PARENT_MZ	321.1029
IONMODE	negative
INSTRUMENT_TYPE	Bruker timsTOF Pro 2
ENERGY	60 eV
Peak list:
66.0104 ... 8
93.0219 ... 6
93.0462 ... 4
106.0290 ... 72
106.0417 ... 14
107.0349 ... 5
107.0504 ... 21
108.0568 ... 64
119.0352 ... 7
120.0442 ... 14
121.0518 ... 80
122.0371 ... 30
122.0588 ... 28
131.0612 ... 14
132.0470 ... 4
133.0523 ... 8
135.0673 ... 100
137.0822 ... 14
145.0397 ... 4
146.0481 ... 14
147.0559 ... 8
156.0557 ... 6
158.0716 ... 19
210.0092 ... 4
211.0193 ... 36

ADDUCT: [M-H]-
PRECURSOR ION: C14H17N4O3S-
FRAGMENTS: 137.0822 C6H9N4-, 135.0673 C6H7N4-, 121.0518 C5H5N4-, 108.0568 C5H6N3-, 107.0504 C7H7O-
FORMULA: C14H18N4O3S
RDBE: 8
GROUPS: methoxy; sulfonamide; benzene ring
NAME: N-(3-cyclopropyl-1-methyl-1H-1,2,4-triazol-5-yl)-2-methoxy-5-methylbenzene-1-sulfonamide
SMILES: O(C)c1ccc(C)cc1S(=O)(=O)Nc1nc(C2CC2)nn1C
